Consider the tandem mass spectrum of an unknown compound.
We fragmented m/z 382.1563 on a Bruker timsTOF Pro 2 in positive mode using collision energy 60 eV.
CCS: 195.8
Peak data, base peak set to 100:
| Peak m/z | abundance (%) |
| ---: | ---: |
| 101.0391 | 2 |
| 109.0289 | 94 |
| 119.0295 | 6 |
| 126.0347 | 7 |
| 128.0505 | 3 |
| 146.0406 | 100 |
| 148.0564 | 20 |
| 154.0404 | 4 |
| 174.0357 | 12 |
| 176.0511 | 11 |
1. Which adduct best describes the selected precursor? [M+H]+
2. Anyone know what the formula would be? C21H20FN3O3
3. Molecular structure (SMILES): Cc1occc1C(=O)NC1CCN(C(=O)c2cnc3ccc(F)cc3c2)CC1
4. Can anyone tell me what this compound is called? N-[1-(6-fluoroquinoline-3-carbonyl)piperidin-4-yl]-2-methylfuran-3-carboxamide
